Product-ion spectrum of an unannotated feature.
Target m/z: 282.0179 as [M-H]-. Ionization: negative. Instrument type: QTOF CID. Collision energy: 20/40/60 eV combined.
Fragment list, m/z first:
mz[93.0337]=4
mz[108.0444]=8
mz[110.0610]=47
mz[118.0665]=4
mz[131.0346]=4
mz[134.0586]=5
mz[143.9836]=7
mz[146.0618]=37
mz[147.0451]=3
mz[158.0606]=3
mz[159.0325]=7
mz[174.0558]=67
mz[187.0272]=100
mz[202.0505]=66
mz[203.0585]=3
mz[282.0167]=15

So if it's [M-H]-, the molecule itself is 282.0179 + 1.0073 = 283.0252 Da.
Candidate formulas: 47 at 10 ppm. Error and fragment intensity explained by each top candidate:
C6H13F3NO4PS -1.1 ppm, 96%
C12H10ClNO5 +1.5 ppm, 96%
C11H10NO6P +2.1 ppm, 96%
C7H11Cl2N5O3 +4.5 ppm, 85%
The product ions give C12H10ClNO5 and C11H10NO6P the same support; formula: C12H10ClNO5 (+1.5 ppm, RDBE 8).
Formulas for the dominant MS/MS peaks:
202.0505 C11H8NO3-, loss of CHClO2
187.0272 C10H5NO3-, loss of C2H4ClO2
174.0558 C10H8NO2-, loss of C2HClO3
143.9836 C5H3ClNO2-, loss of C7H6O3
110.0610 C6H8NO-, loss of C6HClO4
108.0444 C6H6NO-, loss of C6H3ClO4
93.0337 C6H5O-, loss of C6H4ClNO4
Assigned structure Cc1oc(CNC(=O)c2ccc(Cl)o2)cc1C(=O)O; molecular formula C12H10ClNO5.
